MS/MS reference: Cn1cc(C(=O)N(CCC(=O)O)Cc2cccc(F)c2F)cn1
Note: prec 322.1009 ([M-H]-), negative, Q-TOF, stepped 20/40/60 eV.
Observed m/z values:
over 30%:
120.026 [C7H3FN-] 230.074 [C12H9FN3O-] 250.080 [C12H10F2N3O-]
5 to 30%:
93.015 [C6H2F-] 100.019 113.021 [C6H3F2-] 322.101 [C15H14F2N3O3-]
CCS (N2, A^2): 175.2
